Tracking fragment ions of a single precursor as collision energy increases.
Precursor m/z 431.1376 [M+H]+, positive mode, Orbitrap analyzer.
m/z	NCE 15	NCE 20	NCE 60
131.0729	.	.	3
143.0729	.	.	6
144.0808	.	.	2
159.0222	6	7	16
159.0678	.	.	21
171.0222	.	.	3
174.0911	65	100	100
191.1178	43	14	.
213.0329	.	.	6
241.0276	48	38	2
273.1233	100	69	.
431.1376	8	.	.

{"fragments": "241.0276 C9H9N2O4S+, 191.1178 C11H15N2O+, 174.0911 C11H12NO+, 159.0678 C10H9NO+", "formula": "C20H22N4O5S", "name": "EiM08-26631", "smiles": "COc1ccc2[nH]cc(CCNC(=O)c3sc(NC(=O)CCC(=O)O)nc3C)c2c1"}
